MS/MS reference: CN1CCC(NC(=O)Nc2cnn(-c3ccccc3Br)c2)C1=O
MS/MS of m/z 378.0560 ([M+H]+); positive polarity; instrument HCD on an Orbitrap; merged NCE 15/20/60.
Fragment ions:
peak_mz = [44.049,115.086,130.052,157.063,185.058,263.977,378.056]
i = [306,1000,22,24,55,55,21]
ann = ["C2H6N+","C5H11N2O+","","C9H7N3+","C10H7N3O+","C10H7BrN3O+","C15H17BrN5O2+"]
